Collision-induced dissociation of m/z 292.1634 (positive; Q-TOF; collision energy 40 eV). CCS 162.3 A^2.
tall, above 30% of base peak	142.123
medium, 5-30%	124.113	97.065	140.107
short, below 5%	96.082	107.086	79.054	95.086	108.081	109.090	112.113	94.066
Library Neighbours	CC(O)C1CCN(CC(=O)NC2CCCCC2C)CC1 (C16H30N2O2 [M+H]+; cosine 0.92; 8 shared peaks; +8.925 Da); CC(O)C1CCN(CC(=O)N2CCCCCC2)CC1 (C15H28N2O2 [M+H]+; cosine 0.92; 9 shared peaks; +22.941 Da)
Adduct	[M+H]+
Neutral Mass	291.1558
Candidate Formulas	C13H20F3N3O (+1.0 ppm), C15H24ClF2N (-1.4 ppm), C8H18FN9O2 (-2.1 ppm), C10H21N5O5 (+6.4 ppm); 15 CHNOPSFCl formulas within 10 ppm
Formula	C13H20F3N3O
Fragments	142.123 C8H16NO+; 140.107 C8H14NO+; 124.113 C8H14N+; 97.065 C6H9O+; 96.082 C6H10N+
Smiles	CC(O)C1CCN(Cc2nccn2CC(F)(F)F)CC1
